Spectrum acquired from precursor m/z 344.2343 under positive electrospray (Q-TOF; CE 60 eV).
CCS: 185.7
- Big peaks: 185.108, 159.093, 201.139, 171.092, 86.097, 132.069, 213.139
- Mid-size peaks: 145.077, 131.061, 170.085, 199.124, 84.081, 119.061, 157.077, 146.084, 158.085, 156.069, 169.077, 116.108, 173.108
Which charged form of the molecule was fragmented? [M+H]+
Formula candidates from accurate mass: C20H29N3O2 (+3.0 ppm), C17H33ClF3N (+4.8 ppm), C17H30F5N (-8.2 ppm); 19 CHNOPSFCl formulas within 10 ppm
So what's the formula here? C20H29N3O2
Assigned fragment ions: 213.139 C14H17N2+; 201.139 C13H17N2+; 185.108 C12H13N2+; 171.092 C11H11N2+; 159.093 C10H11N2+; 145.077 C9H9N2+; 132.069 C8H8N2+; 86.097 C5H12N+
Which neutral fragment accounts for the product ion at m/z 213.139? C6H13NO2
Propose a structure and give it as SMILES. CCN(CC(C)O)C(=O)Cn1c(C2CCCCC2)nc2ccccc21
